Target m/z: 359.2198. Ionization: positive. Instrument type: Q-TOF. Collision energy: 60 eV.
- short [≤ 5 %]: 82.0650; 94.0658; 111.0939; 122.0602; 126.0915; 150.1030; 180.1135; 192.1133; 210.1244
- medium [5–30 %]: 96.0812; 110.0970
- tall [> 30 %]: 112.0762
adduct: [M+H]+
formula: C18H26N6O2
rdbe: 9
smiles: Cc1noc(CC2(O)CCCN(Cc3nnc(C4CC4)n3C3CC3)C2)n1
